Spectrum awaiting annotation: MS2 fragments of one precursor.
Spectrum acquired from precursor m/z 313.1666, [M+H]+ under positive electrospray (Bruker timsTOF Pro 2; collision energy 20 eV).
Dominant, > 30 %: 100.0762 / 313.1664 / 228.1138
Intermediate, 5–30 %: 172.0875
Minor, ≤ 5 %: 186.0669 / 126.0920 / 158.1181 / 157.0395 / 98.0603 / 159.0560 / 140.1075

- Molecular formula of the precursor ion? C17H21N4O2+
- Precursor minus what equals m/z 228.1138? C4H7NO
- Any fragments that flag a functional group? 100.0762 = methylene-morpholinium
- What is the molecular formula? C17H20N4O2
- Does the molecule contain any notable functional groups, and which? amide, tertiary amine, pyridine, morpholine
- Elucidated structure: O=C(c1nccc2cccnc12)N1CC(CN2CCOCC2)C1
